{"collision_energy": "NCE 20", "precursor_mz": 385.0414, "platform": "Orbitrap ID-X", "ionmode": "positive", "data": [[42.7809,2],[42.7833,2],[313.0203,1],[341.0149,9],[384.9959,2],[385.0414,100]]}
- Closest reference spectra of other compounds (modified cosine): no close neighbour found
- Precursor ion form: [M+H]+
- What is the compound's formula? C15H17IN2O2
- What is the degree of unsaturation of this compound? 8
- Detected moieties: lactam; benzene ring; morpholine
- Inferred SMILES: O=C1C(N2CCOCC2)=CCCN1c1ccc(I)cc1
